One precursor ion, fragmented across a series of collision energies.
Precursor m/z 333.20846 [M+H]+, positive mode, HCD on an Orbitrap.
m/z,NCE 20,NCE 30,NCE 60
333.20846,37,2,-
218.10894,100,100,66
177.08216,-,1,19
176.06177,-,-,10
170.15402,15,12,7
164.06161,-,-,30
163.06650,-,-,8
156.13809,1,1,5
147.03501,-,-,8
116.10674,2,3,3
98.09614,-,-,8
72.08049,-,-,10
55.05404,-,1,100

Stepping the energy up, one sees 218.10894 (C12H13FN3+) lose its lead to 55.05404 (C4H7+).
Product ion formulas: 218.10894 C12H13FN3+, 176.06177 C9H7FN3+, 170.15402 C10H20NO+, 164.06161 C8H7FN3+, 55.05404 C4H7+. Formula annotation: C18H25FN4O. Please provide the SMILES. CC1CN(C(C)(C)CNc2ncnc3ccc(F)cc23)CC(C)O1.
